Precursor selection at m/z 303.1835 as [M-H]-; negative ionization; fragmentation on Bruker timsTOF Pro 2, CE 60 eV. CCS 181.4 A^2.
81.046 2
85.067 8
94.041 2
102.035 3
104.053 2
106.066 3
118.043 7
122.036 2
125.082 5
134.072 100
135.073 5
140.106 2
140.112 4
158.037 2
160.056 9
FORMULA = C16H24N4O2
FRAGMENTS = 134.072 C7H8N3-, 118.043 C6H4N3-, 85.067 C5H9O-
SMILES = CCCC1(CO)CCN(C(=O)Nc2ccc(C3CC3)nn2)C1
NAME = N-(6-cyclopropylpyridazin-3-yl)-3-(hydroxymethyl)-3-propylpyrrolidine-1-carboxamide
